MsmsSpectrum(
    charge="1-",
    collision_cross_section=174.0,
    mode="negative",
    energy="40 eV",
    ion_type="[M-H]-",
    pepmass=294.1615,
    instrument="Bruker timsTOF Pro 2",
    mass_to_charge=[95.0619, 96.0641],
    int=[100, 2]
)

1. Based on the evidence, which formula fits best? C18H21N3O
2. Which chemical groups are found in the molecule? amide, benzene ring, pyrazole
3. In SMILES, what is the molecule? Cc1cc(CC(=O)NCC2CC23CCc2ccccc23)n[nH]1
